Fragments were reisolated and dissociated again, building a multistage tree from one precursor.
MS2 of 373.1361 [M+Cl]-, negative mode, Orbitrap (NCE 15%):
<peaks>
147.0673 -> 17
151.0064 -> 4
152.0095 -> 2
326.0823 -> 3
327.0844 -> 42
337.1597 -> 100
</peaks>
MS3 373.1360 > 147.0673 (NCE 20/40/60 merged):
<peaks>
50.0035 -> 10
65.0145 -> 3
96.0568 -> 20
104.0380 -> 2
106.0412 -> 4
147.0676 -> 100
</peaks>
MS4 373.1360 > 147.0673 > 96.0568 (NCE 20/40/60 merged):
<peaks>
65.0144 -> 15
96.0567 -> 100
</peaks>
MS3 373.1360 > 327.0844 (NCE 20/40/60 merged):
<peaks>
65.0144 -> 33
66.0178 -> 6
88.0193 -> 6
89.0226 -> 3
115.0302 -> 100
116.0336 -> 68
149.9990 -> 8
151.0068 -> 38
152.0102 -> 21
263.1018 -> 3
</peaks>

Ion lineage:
C15H20ClF2N6O- -(C8H13ClF2N2O)-> C7H7N4- -(C3HN)-> C4H6N3-
C15H20ClF2N6O- -(CH6N2)-> C14H14ClF2N4O-
Chemical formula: C15H20F2N6O
Any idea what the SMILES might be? Cc1cc2nccc(NC(=O)NC3CCN(CC(F)F)CC3)n2n1
